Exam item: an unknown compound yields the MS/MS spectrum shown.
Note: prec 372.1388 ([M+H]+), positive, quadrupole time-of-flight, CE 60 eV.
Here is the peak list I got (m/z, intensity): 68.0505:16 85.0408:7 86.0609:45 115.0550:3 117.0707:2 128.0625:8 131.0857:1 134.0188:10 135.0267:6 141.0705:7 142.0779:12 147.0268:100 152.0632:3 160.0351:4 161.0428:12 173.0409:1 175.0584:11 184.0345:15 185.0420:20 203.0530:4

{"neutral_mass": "371.1304", "precursor_ion": "C19H22N3O3S+", "fragments": "185.0420 C12H9S+; 184.0345 C12H8S+; 175.0584 C11H11S+; 161.0428 C10H9S+; 147.0268 C9H7S+; 134.0188 C8H6S+; 86.0609 C4H8NO+; 68.0505 C4H6N+", "formula": "C19H21N3O3S", "rdbe": "11", "groups": "amide, alcohol, benzene ring, pyrrolidine, thiophene", "smiles": "Cc1nnc(C2CC(O)CN2C(=O)CCCc2csc3ccccc23)o1"}
